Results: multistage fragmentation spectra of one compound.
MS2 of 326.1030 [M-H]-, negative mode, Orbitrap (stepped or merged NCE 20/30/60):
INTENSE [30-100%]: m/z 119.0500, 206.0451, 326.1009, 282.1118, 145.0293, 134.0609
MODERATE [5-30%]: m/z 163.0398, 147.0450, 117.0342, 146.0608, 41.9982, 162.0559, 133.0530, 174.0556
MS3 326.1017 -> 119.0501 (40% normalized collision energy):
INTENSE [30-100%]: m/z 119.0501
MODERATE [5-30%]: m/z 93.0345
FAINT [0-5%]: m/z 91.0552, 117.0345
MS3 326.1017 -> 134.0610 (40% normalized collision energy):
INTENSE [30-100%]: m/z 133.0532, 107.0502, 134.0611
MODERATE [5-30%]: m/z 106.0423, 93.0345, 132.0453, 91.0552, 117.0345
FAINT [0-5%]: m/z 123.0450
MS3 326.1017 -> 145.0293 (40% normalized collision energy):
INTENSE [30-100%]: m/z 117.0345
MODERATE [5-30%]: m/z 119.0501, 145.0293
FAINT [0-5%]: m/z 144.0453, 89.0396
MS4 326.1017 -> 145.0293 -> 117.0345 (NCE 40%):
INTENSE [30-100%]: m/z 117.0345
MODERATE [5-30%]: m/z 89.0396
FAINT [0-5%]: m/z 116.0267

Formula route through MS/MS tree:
C18H16NO5- -(C10H9NO4)-> C8H7O-
C18H16NO5- -(C10H8O4)-> C8H8NO-
C18H16NO5- -(C9H11NO3)-> C9H5O2- -(CO)-> C8H5O-
Question: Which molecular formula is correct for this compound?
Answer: C18H17NO5
Question: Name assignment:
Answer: (2S)-3-(4-hydroxyphenyl)-2-[3-(4-hydroxyphenyl)prop-2-enamido]propanoic acid
Question: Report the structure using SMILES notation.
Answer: O=C(C=Cc1ccc(O)cc1)NC(Cc1ccc(O)cc1)C(=O)O
